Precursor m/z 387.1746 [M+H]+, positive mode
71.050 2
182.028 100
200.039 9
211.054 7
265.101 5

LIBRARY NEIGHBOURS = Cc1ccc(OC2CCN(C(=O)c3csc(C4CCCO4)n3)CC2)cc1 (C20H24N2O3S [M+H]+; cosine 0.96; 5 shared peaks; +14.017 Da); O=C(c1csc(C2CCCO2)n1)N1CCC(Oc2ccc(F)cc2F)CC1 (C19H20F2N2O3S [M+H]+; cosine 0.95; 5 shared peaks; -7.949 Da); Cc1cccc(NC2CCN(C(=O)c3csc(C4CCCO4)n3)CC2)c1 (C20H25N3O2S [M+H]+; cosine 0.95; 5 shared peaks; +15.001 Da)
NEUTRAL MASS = 386.1664
CANDIDATE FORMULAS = C21H26N2O3S (+2.4 ppm), C15H29Cl2FN4O2 (+5.6 ppm), C22H27O4P (+6.8 ppm), C18H28Cl2N4O (+8.6 ppm), C17H28ClN4O2P (+9.0 ppm); 100 CHNOPSFCl formulas within 10 ppm
FORMULA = C21H26N2O3S
FRAGMENTS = 182.028 C8H8NO2S+
RDBE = 10
GROUPS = amide; benzene ring; piperidine; thiazole
SMILES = Cc1ccc(OC2CCN(C(=O)c3csc(C4CCCO4)n3)CC2)cc1C
INSTRUMENT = Bruker timsTOF Pro 2
COLLISION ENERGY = 40 eV
CCS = 201.9
